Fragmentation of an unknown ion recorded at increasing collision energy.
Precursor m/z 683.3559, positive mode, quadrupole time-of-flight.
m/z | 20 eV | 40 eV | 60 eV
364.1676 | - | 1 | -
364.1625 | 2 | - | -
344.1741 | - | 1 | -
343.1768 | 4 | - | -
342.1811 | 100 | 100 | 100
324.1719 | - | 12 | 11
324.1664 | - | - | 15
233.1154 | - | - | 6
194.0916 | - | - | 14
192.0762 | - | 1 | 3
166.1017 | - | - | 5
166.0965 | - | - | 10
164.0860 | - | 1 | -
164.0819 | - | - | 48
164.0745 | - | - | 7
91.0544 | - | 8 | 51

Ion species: [2M+H]+
Top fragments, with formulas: 342.1811 C19H24N3O3+; 324.1719 C19H22N3O2+; 91.0544 C7H7+
Identify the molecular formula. C19H23N3O3
Molecular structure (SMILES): c12cc(=O)n(C)nc1CCN(C(=O)C(C)(O)CCc1ccccc1)C2
